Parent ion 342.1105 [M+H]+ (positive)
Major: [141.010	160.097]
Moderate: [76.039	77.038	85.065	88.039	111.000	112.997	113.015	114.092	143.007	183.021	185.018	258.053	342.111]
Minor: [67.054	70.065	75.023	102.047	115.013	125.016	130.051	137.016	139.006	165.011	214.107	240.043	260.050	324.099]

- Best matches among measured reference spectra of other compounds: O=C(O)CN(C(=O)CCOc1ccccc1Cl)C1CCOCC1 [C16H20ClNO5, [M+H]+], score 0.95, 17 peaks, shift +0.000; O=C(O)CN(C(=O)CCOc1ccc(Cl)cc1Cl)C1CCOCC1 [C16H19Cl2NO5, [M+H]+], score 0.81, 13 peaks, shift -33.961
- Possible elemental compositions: C16H20ClNO5 (+0.7 ppm), C17H18F3NOS (-8.5 ppm), C10H18F2N5O4P (-9.5 ppm); 77 CHNOPSFCl formulas within 10 ppm
- Top-ranked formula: C16H20ClNO5
- What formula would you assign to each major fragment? 183.021 C9H8ClO2+; 160.097 C7H14NO3+; 141.010 C7H6ClO+
- Notable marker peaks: 77.038 = phenyl
- What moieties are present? carboxylic acid, amide, benzene ring, aryl chloride
- What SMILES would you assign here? O=C(O)CN(C(=O)CCOc1ccc(Cl)cc1)C1CCOCC1
- MS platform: Bruker timsTOF Pro 2
- Which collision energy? 20/40/60 eV combined
- CCS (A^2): 183.9
